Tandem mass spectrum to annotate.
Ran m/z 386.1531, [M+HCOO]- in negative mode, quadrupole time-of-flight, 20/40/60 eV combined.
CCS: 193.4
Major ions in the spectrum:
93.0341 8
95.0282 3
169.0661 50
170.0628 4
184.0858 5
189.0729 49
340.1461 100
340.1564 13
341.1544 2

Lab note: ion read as [M+HCOO]-, so M = 386.1531 - 44.9982 = 341.1549 Da.
Taking C19H20FN3O2 from the 45 candidates at 10 ppm (+2.8 ppm error, RDBE 11).
Candidate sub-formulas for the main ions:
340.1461 C19H19FN3O2-, loss of formic acid from the adduct (CH2O2)
189.0729 C12H10FO-, loss of C8H11N3O3
169.0661 C12H9O-, loss of C8H12FN3O3
93.0341 C6H5O-, loss of C14H16FN3O3
Product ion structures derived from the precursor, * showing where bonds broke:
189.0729 *CCc1ccc(-c2ccccc2F)o1
169.0661 *CCc1ccc(-c2ccccc2*)o1
93.0341 *CCc1ccc(*)o1
ID: O=C(CCc1ccc(-c2ccccc2F)o1)NCCCn1ccnc1  FORMULA: C19H20FN3O2
